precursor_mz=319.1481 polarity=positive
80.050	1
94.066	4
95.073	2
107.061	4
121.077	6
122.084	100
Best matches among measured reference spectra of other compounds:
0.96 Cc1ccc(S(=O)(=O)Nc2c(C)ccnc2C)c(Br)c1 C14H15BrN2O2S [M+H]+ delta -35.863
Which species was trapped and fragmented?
[M+H]+
Chemical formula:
C17H22N2O2S
Major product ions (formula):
122.084 C7H10N2+, 121.077 C7H9N2+, 107.061 C6H7N2+
Compound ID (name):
N-(2,4-dimethylpyridin-3-yl)-4-(2-methylpropyl)benzene-1-sulfonamide
Molecular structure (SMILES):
C(C)(C)Cc1ccc(S(=O)(=O)Nc2c(C)ccnc2C)cc1
Which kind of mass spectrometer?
Bruker timsTOF Pro 2
Energy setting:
40 eV
CCS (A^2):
179.7
